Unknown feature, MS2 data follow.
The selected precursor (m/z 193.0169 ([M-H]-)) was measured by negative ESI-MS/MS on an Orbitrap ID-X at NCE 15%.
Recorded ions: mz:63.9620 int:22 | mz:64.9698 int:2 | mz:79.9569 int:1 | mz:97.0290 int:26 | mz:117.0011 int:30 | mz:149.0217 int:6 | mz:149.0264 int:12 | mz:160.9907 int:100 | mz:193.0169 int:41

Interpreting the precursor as [M-H]- gives M = 193.0169 + 1.0073, i.e. 194.0242 Da.
At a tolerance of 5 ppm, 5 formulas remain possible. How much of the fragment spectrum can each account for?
C7H3FN4O2 +0.9 ppm, 6%
C8H7N2O2P -1.7 ppm, 64%
C9H7ClN2O -2.6 ppm, 50%
C7H11FOS2 +3.3 ppm, 0%
C6H10O5S -3.7 ppm, 91%
m/z 117.0011 is explained by C6H10O5S as C4H5O2S-; no subformula of C8H7N2O2P matches it.
Preferred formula C6H10O5S -- -3.7 ppm, RDBE 2, strongest fragment support.
Product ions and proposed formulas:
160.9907 C5H5O4S-, loss of methanol (CH4O)
117.0011 C4H5O2S-, loss of C2H4O3
97.0290 C5H5O2-, loss of CH4O3S
63.9620 O2S-, loss of C6H9O3
Pretty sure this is COC1(C(=O)O)CCS(=O)(=O)C1 - formula checks out as C6H10O5S.
